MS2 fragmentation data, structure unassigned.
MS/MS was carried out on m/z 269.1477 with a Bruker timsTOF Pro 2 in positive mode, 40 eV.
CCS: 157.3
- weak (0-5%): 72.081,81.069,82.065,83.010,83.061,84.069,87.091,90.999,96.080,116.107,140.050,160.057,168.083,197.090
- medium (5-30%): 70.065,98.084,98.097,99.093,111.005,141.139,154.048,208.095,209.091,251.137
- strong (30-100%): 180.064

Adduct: [M+H]+
Formula: C11H19F3N2O2
Smiles: CCC(O)CN1CCN(C(=O)CC(F)(F)F)CC1
